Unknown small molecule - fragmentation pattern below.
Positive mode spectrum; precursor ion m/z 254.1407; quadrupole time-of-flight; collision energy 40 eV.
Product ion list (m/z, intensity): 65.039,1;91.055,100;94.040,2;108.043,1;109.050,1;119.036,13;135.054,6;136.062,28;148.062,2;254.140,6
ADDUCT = [M+H]+
NEUTRAL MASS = 253.1327
PRECURSOR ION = C14H16N5+
FRAGMENTS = 136.062 C5H6N5+; 135.054 C5H5N5+; 119.036 C5H3N4+; 91.055 C7H7+
DIAGNOSTIC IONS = 136.062 = protonated adenine, 91.055 = benzyl/tropylium
FORMULA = C14H15N5
RDBE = 10
GROUPS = aniline nitrogen, benzene ring, imidazole, pyrimidine
SMILES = c1ccc(CCCNc2ncnc3[nH]cnc23)cc1
NAME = N-(3-phenylpropyl)-9H-purin-6-amine
